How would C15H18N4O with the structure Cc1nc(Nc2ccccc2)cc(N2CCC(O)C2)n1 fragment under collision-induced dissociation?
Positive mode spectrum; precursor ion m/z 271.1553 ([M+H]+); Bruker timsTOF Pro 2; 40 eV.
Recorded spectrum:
above 30% of base peak: 271.156 [C15H19N4O+] | 5-30%: 70.065 [C4H8N+],118.065,119.062 [C7H7N2+],143.061 [C9H7N2+],145.077 [C9H9N2+],157.077,185.072,195.092,212.118 [C13H14N3+],213.111,243.124 [C13H15N4O+],253.145 [C15H17N4+] | below 5%: 112.076,113.073,116.049,137.071,161.071 [C9H9N2O+],184.087 [C11H10N3+],230.129
Ion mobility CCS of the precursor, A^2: 166.8
